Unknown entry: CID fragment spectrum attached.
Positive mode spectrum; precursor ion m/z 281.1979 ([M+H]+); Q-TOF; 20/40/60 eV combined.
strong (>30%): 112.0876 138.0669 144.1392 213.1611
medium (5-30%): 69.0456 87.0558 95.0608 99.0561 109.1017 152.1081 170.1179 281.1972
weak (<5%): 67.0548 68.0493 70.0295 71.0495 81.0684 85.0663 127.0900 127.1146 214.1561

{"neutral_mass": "280.1899", "precursor_ion": "C14H25N4O2+", "fragments": "213.1611 C11H21N2O2+, 144.1392 C8H18NO+, 138.0669 C6H8N3O+, 112.0876 C5H10N3+, 109.1017 C8H13+, 99.0561 C4H7N2O+, 95.0608 C5H7N2+, 87.0558 C3H7N2O+", "formula": "C14H24N4O2", "rdbe": "5", "groups": "urea, pyrazole", "smiles": "CC(C)C1OCCC1CNC(=O)NCCn1cccn1"}
